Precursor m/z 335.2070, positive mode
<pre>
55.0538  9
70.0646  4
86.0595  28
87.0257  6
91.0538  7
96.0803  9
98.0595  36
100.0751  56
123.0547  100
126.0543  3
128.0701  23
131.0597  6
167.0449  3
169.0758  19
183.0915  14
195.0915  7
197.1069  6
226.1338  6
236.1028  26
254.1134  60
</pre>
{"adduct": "[M+H]+", "formula": "C17H26N4O3", "precursor_ion": "C17H27N4O3+", "fragments": "236.1028 C11H14N3O3+; 123.0547 C6H7N2O+; 100.0751 C5H10NO+; 98.0595 C5H8NO+; 96.0803 C6H10N+; 86.0595 C4H8NO+; 70.0646 C4H8N+; 55.0538 C4H7+", "diagnostic_ions": "100.0751 = methylene-morpholinium", "rdbe": "7", "smiles": "Cc1cc(C(=O)N2CCOCC2)nn1CC(=O)NC1CCCCC1", "instrument": "Orbitrap ID-X", "collision_energy": "NCE 60"}
